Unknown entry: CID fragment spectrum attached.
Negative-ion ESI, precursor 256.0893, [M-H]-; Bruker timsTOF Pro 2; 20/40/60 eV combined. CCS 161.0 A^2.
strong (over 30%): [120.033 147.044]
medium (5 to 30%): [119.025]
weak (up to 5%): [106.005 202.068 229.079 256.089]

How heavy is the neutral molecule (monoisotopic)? 257.0964
Annotated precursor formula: C14H11FN3O-
List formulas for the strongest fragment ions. 147.044 C7H5N3O-, 120.033 C6H4N2O-, 119.025 C6H3N2O-
Suggest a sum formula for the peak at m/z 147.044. C7H5N3O-
Anyone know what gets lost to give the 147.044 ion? C7H6F
Identify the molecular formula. C14H12FN3O
Unsaturation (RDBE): 10
Which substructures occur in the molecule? aniline nitrogen; nitrile; benzene ring; aryl fluoride
What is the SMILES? C=C(C)c1nc(C#N)c(NCc2ccc(F)cc2)o1
